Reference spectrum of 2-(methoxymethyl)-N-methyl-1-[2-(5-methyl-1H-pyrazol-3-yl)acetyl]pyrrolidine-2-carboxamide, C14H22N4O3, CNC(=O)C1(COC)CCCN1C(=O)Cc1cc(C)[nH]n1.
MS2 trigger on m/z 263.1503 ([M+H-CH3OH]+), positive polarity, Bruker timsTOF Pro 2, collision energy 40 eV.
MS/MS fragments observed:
<95.060, 100> (C5H7N2+)
<114.092, 98> (C6H12NO+)
<82.065, 64> (C5H8N+)
